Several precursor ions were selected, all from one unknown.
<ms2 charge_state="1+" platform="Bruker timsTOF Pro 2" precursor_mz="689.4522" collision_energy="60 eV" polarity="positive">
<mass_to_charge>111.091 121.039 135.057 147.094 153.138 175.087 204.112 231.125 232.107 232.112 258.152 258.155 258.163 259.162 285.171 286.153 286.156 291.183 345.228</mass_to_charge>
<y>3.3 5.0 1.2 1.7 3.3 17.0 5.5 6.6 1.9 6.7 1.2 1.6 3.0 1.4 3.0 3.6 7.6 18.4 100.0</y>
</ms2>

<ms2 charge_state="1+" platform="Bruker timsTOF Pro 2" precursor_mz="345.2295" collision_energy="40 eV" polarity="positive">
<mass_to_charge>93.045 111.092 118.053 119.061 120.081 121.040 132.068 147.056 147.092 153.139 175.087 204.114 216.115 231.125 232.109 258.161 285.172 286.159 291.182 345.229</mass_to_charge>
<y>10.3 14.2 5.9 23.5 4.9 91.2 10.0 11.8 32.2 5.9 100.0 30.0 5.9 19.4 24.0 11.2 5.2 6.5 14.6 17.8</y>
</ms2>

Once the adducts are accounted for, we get 344.2225 from 689.4522 as [2M+H]+, 344.2222 from 345.2295 as [M+H]+.
{"formula": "C19H28N4O2", "fragments": "from the [2M+H]+ precursor, 345.228 C19H29N4O2+, 291.183 C15H23N4O2+, 286.156 C16H20N3O2+, 231.125 C12H15N4O+, 175.087 C10H11N2O+", "smiles": "CC(C)NC(=O)C1CCCN(C(=O)c2ccnc(NC3CCC3)c2)C1", "name": "(3S)-1-[2-(cyclobutylamino)pyridine-4-carbonyl]-N-(propan-2-yl)piperidine-3-carboxamide"}
